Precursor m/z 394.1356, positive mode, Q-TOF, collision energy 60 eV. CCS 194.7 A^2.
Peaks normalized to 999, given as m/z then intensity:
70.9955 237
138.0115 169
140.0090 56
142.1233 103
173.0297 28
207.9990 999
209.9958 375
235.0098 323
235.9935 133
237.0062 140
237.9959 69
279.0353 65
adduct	[M+H]+
formula	C19H24ClN3O2S
smiles	O=C(Cc1csc(-c2ccccc2Cl)n1)NCCN1CCC(CO)CC1
